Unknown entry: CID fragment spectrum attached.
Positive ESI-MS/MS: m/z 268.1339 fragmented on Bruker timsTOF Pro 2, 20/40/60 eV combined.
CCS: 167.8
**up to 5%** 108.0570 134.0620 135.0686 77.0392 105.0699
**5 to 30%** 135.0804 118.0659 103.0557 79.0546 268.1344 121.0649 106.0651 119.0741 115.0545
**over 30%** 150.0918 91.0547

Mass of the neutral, [M+H-CH3OH]+ basis: 268.1339 + 31.0189 = 299.1528 Da
25 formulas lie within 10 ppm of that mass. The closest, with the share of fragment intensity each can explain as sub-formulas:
C11H21N7OS 0.0 ppm, 100%
C15H22FNO4 -1.5 ppm, 100%
C18H21NO3 +2.3 ppm, 100%
C13H22ClN5O +5.2 ppm, 100%
Fragment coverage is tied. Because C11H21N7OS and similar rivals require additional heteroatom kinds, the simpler C18H21NO3 is chosen (+2.3 ppm; RDBE 9).
Breaking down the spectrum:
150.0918 C9H12NO+, loss of C8H6O
135.0804 C9H11O+, loss of C8H7NO
121.0649 C8H9O+, loss of C9H9NO; methoxybenzyl
118.0659 C8H8N+, loss of C9H10O2
103.0557 C8H7+, loss of C9H11NO2
91.0547 C7H7+, loss of C10H11NO2; benzyl/tropylium
79.0546 C6H7+, loss of C11H11NO2
The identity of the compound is COc1ccc(CCNC(=O)C(OC)c2ccccc2)cc1, formula C18H21NO3.
